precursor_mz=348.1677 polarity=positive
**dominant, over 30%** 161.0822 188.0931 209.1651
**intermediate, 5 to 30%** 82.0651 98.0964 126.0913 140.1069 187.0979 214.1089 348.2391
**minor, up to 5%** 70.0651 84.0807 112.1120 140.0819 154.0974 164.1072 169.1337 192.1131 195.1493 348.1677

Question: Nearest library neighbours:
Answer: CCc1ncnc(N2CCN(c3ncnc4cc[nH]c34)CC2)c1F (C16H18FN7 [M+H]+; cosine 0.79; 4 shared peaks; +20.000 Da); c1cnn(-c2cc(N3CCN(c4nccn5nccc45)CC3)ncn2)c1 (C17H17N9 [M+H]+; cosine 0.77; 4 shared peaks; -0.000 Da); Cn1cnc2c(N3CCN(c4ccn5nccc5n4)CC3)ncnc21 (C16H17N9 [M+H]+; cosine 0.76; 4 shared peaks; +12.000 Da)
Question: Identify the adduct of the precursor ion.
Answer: [M+H]+
Question: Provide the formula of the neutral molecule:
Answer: C17H17N9
Question: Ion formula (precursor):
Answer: C17H18N9+
Question: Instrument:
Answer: Orbitrap ID-X
Question: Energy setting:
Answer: 45% (normalized)
